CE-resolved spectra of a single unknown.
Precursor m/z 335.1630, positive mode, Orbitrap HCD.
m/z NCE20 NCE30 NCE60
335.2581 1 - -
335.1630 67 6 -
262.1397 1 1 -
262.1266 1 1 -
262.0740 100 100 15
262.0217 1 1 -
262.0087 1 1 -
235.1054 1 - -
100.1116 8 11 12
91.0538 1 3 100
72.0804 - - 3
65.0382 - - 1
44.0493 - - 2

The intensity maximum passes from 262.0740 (C13H13ClN3O+) at low energy to 91.0538 (C7H7+) at high energy.
ADDUCT	[M+H]+
FORMULA	C17H23ClN4O
SMILES	CCN(CC)CCn1ncc(NCc2ccccc2)c(Cl)c1=O
NAME	5-(benzylamino)-4-chloro-2-[2-(diethylamino)ethyl]-3(2H)-pyridazinone
